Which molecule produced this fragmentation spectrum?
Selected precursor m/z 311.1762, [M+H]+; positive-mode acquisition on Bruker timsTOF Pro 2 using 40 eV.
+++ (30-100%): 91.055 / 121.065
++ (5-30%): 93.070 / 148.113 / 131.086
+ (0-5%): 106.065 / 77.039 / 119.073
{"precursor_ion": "C19H23N2O2+", "formula": "C19H22N2O2", "groups": "methoxy, urea, benzene ring", "smiles": "COc1ccccc1CNC(=O)NCC1(c2ccccc2)CC1"}
